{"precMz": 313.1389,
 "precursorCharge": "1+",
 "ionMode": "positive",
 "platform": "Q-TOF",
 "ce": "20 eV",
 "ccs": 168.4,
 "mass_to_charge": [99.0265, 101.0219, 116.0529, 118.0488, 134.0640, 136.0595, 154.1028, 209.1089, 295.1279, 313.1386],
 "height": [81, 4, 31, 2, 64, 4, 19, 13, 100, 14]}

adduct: [M+H]+
neutral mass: 312.1308
formula: C15H21FN2O2S
precursor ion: C15H22FN2O2S+
fragments: 295.1279 C15H20FN2OS+, 209.1089 C11H14FN2O+, 154.1028 C9H13FN+, 134.0640 C5H12NOS+, 116.0529 C5H10NS+, 99.0265 C5H7S+
smiles: O=C(NCCCc1cccc(F)c1)NCC1(O)CCSC1
